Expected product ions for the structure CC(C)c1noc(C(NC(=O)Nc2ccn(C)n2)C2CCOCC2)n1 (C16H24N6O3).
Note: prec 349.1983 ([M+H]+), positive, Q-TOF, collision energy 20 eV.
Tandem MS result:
{"x": [97.065, 98.072, 114.092, 124.051, 226.156, 237.136, 252.136, 349.199], "I": [103, 882, 741, 999, 420, 83, 21, 191], "label": ["C6H9O+", "C4H8N3+", "C6H12NO+", "C5H6N3O+", "C11H20N3O2+", "C11H17N4O2+", "C12H18N3O3+", "C16H25N6O3+"]}
